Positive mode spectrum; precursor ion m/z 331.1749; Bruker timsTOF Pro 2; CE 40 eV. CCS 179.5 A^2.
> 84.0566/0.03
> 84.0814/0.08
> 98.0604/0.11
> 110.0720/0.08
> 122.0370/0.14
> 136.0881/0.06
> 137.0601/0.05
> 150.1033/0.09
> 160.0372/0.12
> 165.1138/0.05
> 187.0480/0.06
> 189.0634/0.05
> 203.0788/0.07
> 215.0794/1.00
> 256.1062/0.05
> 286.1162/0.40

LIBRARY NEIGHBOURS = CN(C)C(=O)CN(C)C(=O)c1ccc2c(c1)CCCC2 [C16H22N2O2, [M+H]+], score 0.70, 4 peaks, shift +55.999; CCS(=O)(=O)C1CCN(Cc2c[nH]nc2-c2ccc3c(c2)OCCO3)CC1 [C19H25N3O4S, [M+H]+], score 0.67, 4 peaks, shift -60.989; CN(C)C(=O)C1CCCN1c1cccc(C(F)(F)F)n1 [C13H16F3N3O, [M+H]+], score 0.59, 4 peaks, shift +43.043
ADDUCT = [M+H]+
CANDIDATE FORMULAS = C15H21F3N4O (+2.7 ppm), C17H30O2S2 (-3.3 ppm), C13H26N6S2 (+4.8 ppm); 41 CHNOPSFCl formulas within 10 ppm
FORMULA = C15H21F3N4O
FRAGMENTS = 286.1162 C13H15F3N3O+; 215.0794 C10H10F3N2+; 160.0372 C7H5F3N+
SMILES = Cc1cc(C(F)(F)F)cc(N2CCN(CCN(C)C)C(=O)C2)n1
